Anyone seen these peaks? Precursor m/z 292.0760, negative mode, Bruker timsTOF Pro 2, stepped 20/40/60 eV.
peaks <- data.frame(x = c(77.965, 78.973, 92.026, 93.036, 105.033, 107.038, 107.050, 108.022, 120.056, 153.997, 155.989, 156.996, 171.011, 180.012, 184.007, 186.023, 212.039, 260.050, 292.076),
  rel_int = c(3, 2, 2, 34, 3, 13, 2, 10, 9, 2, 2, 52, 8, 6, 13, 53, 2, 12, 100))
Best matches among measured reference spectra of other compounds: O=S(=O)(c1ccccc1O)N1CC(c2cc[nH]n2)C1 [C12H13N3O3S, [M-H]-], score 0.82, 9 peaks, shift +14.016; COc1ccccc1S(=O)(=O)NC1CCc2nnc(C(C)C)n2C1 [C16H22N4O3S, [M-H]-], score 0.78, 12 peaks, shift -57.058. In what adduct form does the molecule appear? [M-H]-. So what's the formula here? C13H15N3O3S. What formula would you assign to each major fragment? 186.023 C7H8NO3S-; 156.996 C6H5O3S-; 93.036 C6H5O-. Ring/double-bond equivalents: 8. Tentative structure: COc1ccccc1S(=O)(=O)N1CC(c2cc[nH]n2)C1.
